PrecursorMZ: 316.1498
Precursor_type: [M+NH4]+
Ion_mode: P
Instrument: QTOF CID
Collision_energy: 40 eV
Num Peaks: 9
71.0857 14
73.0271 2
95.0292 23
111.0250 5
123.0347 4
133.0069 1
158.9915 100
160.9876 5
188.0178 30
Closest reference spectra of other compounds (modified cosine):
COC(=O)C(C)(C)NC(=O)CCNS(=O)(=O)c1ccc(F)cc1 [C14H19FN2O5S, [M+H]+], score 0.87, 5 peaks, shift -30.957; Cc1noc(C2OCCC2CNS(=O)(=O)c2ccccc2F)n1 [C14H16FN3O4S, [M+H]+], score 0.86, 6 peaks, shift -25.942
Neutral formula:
C14H19FN2O2S
Fragment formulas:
188.0178 C7H7FNO2S+; 158.9915 C6H4FO2S+; 95.0292 C6H4F+
Name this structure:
N-(2-cyanoethyl)-N-(2,2-dimethylpropyl)-2-fluorobenzene-1-sulfonamide
Q: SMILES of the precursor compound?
CC(C)(C)CN(CCC#N)S(=O)(=O)c1ccccc1F
